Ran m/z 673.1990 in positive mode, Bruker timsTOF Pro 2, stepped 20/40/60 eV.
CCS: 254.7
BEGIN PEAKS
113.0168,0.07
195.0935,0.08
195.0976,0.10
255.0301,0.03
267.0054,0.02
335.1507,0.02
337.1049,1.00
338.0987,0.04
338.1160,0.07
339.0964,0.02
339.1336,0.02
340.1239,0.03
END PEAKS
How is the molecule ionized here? [2M+H]+. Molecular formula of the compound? C16H20N2O2S2. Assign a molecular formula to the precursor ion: C32H41N4O4S4+. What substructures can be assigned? sulfone, benzene ring, thiazole. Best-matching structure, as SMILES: O=S(=O)(Cc1csc(NC2CCCCC2)n1)c1ccccc1.
